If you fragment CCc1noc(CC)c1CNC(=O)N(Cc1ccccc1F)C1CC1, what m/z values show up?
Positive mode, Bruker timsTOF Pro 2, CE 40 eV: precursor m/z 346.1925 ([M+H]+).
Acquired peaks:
Minor: [83.0296 / 138.0925 / 82.0658 [C5H8N+] / 110.0974 [C7H12N+]]
Moderate: [181.0983 [C9H13N2O2+] / 126.0922 [C7H12NO+] / 110.0542 [C7H7F+]]
Major: [109.0455 [C7H6F+]]
Collision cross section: 180.5
